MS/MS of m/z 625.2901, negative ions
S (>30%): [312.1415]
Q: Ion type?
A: [2M-H]-
Q: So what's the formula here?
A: C16H21F2NO3
Q: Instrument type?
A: Bruker timsTOF Pro 2
Q: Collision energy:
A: 20 eV
Q: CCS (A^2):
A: 246.1
